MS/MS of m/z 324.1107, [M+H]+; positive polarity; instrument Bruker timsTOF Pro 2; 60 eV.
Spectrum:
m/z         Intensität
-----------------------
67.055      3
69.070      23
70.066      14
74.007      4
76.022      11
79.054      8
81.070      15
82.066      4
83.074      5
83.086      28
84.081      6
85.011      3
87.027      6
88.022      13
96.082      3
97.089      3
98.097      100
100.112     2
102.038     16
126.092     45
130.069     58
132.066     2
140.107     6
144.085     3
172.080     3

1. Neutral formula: C11H16F3N5OS
2. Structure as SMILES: CC1CCCCN1C(=O)CSc1nnnn1CC(F)(F)F
